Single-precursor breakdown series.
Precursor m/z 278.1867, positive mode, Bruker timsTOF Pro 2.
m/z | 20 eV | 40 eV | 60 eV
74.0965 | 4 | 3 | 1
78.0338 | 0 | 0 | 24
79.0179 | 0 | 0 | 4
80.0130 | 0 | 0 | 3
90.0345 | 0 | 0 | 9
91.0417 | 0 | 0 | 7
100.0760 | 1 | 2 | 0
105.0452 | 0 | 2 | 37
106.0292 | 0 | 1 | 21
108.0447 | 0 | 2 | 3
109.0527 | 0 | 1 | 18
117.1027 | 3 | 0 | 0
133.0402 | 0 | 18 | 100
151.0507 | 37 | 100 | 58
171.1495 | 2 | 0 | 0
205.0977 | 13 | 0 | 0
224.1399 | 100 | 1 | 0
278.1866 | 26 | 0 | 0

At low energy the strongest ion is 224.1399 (C11H18N3O2+), but at high energy 133.0402 (C7H5N2O+) outgrows it.
- Adduct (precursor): [M+H]+
- What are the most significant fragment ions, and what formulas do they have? 224.1399 C11H18N3O2+; 205.0977 C11H13N2O2+; 151.0507 C7H7N2O2+; 133.0402 C7H5N2O+; 109.0527 C6H7NO+; 106.0292 C6H4NO+; 105.0452 C6H5N2+; 78.0338 C5H4N+
- From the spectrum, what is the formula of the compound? C15H23N3O2
- Structure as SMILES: CCN(CC)C(=O)NCc1ccc(OCC2CC2)nc1
